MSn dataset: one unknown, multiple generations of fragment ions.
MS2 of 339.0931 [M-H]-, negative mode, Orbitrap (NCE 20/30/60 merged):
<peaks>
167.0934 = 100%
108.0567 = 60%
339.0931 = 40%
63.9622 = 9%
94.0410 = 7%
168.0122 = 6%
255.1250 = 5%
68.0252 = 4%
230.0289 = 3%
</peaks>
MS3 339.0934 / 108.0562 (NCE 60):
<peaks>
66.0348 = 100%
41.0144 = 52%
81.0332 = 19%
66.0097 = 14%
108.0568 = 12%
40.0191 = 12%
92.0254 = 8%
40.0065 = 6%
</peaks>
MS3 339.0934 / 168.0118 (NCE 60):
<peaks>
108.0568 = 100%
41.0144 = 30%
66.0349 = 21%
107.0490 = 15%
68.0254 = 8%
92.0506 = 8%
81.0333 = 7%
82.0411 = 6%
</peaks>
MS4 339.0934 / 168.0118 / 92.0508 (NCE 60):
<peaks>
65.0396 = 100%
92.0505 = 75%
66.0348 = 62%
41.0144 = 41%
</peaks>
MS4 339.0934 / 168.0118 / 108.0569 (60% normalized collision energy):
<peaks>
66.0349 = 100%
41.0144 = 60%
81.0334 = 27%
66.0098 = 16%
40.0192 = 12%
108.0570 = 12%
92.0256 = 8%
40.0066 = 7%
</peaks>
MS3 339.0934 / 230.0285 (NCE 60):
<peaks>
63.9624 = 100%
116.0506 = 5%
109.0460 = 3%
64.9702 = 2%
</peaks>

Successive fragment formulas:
C14H16FN4O3S-, minus C9H10FNO3S gives C5H6N3-
C14H16FN4O3S-, minus C7H10FN3O gives C7H6NO2S-
{"formula": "C14H17FN4O3S", "smiles": "O=S(=O)(Cc1ccccc1F)NCC1CCC(c2ncn[nH]2)O1"}
